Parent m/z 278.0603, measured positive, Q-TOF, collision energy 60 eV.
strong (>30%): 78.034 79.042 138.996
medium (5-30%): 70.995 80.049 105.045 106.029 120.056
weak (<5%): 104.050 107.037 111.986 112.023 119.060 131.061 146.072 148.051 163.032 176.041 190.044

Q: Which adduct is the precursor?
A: [M+H]+
Q: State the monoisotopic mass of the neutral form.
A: 277.0521
Q: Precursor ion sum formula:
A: C12H12N3O3S+
Q: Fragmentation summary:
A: 138.996 C5H3N2OS+; 106.029 C6H4NO+; 105.045 C6H5N2+; 80.049 C5H6N+; 79.042 C5H5N+; 78.034 C5H4N+
Q: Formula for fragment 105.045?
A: C6H5N2+
Q: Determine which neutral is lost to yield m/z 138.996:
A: C7H9NO2
Q: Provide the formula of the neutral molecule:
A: C12H11N3O3S
Q: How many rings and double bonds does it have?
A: 9
Q: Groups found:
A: ester, amide, methoxy, pyridine, thiazole
Q: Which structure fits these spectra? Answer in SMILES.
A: COC(=O)Cc1csc(NC(=O)c2ccncc2)n1
Q: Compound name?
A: methyl 2-[2-(pyridine-4-amido)-1,3-thiazol-4-yl]acetate
